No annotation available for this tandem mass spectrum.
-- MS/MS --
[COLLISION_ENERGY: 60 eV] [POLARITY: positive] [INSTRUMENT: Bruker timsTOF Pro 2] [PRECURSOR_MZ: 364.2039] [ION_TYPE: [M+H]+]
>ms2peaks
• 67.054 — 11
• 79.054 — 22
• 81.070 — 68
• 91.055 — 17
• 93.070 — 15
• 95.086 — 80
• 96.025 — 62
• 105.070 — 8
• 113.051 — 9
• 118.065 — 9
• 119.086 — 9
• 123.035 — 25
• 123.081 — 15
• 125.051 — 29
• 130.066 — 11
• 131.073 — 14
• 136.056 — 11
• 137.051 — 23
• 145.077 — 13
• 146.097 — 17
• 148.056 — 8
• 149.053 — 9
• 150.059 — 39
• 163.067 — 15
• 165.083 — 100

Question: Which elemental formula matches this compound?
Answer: C19H26FN3O3
Question: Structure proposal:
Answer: C1CCCCC1(CC(=O)O)CC(=O)NC1CCN(c2ncccc2F)C1
